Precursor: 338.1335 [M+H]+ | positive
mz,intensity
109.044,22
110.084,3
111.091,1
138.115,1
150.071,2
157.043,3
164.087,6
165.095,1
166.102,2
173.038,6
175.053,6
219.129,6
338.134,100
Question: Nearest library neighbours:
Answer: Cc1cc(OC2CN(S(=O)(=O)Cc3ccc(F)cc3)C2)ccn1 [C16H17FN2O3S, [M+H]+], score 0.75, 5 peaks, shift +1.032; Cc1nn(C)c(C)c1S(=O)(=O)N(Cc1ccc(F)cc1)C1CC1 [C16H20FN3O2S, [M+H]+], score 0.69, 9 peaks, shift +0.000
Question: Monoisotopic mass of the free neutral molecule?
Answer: 337.1260
Question: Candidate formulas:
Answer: C14H14F3N7 (-0.2 ppm), C16H20FN3O2S (+0.6 ppm), C11H23F4N3S2 (-2.2 ppm), C13H21F2N3O3S (-2.8 ppm); 29 CHNOPSFCl formulas within 5 ppm
Question: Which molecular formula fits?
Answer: C16H20FN3O2S
Question: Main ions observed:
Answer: 175.053 C6H11N2O2S+, 173.038 C6H9N2O2S+, 164.087 C10H11FN+, 157.043 C6H9N2OS+, 110.084 C6H10N2+, 109.044 C7H6F+
Question: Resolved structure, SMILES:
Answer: c1(S(=O)(=O)N(Cc2ccccc2F)C2CC2)c(C)nn(C)c1C
Question: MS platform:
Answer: Orbitrap ID-X
Question: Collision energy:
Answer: 20% (normalized)
